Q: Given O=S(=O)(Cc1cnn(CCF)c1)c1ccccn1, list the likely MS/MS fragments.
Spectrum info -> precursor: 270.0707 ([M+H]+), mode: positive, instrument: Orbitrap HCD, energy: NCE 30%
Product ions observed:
81.0449(7),
95.0606(8),
127.0670(100),
128.0748(18)
